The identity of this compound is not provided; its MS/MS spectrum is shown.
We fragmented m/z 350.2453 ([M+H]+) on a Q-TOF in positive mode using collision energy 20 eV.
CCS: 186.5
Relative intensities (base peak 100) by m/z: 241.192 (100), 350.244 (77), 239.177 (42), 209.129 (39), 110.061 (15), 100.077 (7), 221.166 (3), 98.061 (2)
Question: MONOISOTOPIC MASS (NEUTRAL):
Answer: 349.2365
Question: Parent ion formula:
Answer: C19H32N3O3+
Question: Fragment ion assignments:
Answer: 241.192 C13H25N2O2+, 239.177 C13H23N2O2+, 209.129 C11H17N2O2+
Question: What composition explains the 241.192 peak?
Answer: C13H25N2O2+
Question: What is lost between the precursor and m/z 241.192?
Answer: C6H7NO
Question: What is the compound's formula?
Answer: C19H31N3O3
Question: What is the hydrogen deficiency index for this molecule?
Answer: 6
Question: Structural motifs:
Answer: amide, tertiary amine, pyrrolidine
Question: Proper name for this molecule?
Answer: N-cyclopropyl-2-{3-[(3,5-dimethyl-1,2-oxazol-4-yl)methoxy]pyrrolidin-1-yl}-N-(2-methylpropyl)acetamide
Question: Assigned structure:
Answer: c1(C)noc(C)c1COC1CCN(CC(=O)N(CC(C)C)C2CC2)C1
